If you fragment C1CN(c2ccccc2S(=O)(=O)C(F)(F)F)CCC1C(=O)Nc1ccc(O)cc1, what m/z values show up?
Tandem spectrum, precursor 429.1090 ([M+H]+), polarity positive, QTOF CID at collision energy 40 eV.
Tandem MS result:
strong, over 30%	159.105, 186.092, 238.015 [C8H7F3NO2S+], 320.057 [C13H13F3NO3S+]
medium, 5 to 30%	108.045, 109.052 [C6H7NO+], 144.081, 158.097, 168.082, 169.089, 204.103, 290.046 [C12H11F3NO2S+], 292.062 [C12H13F3NO2S+], 302.046 [C13H11F3NO2S+]
weak, up to 5%	105.058 [C7H7N+], 264.031 [C10H9F3NO2S+]
